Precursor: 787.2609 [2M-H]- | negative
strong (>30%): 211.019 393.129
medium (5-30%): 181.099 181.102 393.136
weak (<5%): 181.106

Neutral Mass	394.1351
Formula	C22H22N2O3S
Smiles	CC(CNS(=O)(=O)c1ccc(C(N)=O)cc1)(c1ccccc1)c1ccccc1
Instrument	Bruker timsTOF Pro 2
Collision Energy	40 eV
Ccs	273.5
